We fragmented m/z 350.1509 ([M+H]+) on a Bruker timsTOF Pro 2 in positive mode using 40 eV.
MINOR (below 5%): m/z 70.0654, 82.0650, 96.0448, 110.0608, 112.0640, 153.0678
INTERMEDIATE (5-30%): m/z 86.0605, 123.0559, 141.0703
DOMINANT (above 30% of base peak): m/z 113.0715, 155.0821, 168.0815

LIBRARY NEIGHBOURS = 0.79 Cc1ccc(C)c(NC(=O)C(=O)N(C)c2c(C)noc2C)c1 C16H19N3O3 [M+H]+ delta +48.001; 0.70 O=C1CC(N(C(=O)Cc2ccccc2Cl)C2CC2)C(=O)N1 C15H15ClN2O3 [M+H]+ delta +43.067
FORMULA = C20H19N3O3
SMILES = Cc1noc(C)c1N(C)C(=O)C(=O)Nc1ccc(-c2ccccc2)cc1
NAME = N'-{[1,1'-biphenyl]-4-yl}-N-(3,5-dimethyl-1,2-oxazol-4-yl)-N-methylethanediamide
